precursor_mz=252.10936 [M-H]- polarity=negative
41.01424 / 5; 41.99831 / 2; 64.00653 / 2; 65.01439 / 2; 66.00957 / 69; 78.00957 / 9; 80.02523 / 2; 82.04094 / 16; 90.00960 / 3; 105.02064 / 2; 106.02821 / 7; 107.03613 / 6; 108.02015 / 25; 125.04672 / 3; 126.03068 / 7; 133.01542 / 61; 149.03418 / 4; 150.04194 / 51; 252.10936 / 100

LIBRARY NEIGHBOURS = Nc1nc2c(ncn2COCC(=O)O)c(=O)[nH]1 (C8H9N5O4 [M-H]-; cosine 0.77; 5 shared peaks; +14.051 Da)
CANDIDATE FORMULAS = C9H19NO7 (+1.9 ppm), C10H15N5O3 (-3.4 ppm), C10H18ClF2N3 (+3.6 ppm); 5 CHNOPSFCl formulas within 5 ppm
FORMULA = C10H15N5O3
FRAGMENTS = 150.04194 C5H4N5O-; 133.01542 C5HN4O-; 106.02821 C4H2N4-
CLASS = Organoheterocyclic compounds / Imidazopyrimidines
SMILES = Nc1nc(=O)c2ncn(CC(CO)CCO)c2[nH]1
NAME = Omaciclovir
INSTRUMENT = Orbitrap ID-X, MSn scans merged into one pseudo-MS2
COLLISION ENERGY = merged NCE 20/40/45/60
